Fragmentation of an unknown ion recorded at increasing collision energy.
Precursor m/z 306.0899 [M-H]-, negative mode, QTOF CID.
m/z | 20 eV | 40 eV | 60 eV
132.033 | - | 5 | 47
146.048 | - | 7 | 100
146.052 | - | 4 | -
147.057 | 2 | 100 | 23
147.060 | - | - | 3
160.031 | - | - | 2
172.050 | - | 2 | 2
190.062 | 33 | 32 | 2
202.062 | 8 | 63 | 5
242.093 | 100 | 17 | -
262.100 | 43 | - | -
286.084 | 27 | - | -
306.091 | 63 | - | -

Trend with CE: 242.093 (C13H12N3O2-) dominant early, 146.048 (C8H6N2O-) dominant late.
Dominant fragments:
286.084 C14H12N3O4-, 262.100 C13H13FN3O2-, 242.093 C13H12N3O2-, 202.062 C10H8N3O2-, 190.062 C9H8N3O2-, 147.057 C8H7N2O-, 146.048 C8H6N2O-, 132.033 C7H4N2O-
Give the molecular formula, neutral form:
C14H14FN3O4
Top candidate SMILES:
Cn1c(=O)[nH]c2ccc(C(=O)N3CCC(F)(C(=O)O)C3)cc21
